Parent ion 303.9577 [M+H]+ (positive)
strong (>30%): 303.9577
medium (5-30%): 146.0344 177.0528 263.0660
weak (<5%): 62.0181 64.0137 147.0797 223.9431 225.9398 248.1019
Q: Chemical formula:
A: C8H6IN3O2
Q: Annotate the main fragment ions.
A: 177.0528 C8H7N3O2+; 146.0344 C7H4N3O+
Q: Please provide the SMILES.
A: COC(=O)c1cnc2n[nH]c(I)c2c1
Q: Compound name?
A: METHYL 3-IODO-1H-PYRAZOLO[3,4-B]PYRIDINE-5-CARBOXYLATE
Q: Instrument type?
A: Orbitrap ID-X
Q: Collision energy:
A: NCE 20
